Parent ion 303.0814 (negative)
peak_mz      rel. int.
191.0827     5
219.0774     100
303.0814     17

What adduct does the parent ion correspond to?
[M-H]-
Formulas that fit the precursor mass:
C15H16N2O3S (+1.7 ppm), C13H21O4PS (-3.7 ppm), C9H18F2N2O5S (-5.8 ppm), C9H16ClF3N4O2 (-8.9 ppm); 59 CHNOPSFCl formulas within 10 ppm
What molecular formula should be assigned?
C15H16N2O3S
Report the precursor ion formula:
C15H15N2O3S-
Which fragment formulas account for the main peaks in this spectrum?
219.0774 C11H11N2O3-, 191.0827 C10H11N2O2-
Structure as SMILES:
COc1cccc(CNC(=O)CNC(=O)c2cccs2)c1
Instrument:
Bruker timsTOF Pro 2
CE:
20 eV
Collision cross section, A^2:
168.9
